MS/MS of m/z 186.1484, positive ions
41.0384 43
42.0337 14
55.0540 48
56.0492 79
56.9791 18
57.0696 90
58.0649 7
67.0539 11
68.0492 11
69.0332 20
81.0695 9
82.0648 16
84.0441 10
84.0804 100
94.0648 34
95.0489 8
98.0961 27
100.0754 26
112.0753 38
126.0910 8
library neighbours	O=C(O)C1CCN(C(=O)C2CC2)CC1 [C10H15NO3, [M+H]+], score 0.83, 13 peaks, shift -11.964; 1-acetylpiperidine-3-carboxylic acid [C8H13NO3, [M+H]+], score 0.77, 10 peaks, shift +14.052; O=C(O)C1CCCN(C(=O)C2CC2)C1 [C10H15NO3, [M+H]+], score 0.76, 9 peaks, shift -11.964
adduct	[M+H]+
candidate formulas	C10H19NO2 (-2.5 ppm)
formula	C10H19NO2
fragments	84.0804 C5H10N+, 57.0696 C4H9+, 56.0492 C3H6N+, 55.0540 C4H7+, 41.0384 C3H5+
diagnostic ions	84.0804 = tetrahydropyridinium (piperidine type), 57.0696 = butyl cation
groups	carboxylic acid; tertiary amine; piperidine
smiles	CC(C)CN1CCC(C(=O)O)CC1
instrument	Orbitrap ID-X
collision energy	60% (normalized)
